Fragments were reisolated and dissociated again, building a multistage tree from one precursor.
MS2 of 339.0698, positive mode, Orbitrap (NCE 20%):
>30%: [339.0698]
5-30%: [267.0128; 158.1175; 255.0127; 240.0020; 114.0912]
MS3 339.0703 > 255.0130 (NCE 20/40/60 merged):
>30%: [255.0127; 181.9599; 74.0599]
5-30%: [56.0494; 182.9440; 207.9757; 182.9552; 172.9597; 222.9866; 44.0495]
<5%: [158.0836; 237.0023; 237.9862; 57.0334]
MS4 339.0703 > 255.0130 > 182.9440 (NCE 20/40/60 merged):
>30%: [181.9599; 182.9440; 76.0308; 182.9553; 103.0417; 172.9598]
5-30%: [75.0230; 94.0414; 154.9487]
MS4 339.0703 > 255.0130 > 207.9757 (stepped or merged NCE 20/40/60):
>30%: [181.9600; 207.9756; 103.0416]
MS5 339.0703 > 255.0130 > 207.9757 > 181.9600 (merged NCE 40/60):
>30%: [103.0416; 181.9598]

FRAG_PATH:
C15H20BrN2O2+ -(C5H8O)-> C10H12BrN2O+ -(C3H8N2)-> C7H4BrO+
C15H20BrN2O2+ -(C5H8O)-> C10H12BrN2O+ -(CH5NO)-> C9H7BrN+ -(C2H2)-> C7H5BrN+
- Precursor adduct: [M+H]+
- Formula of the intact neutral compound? C15H19BrN2O2
- Assigned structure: C1COCCC1N1CC(NC(=O)c2cccc(Br)c2)C1
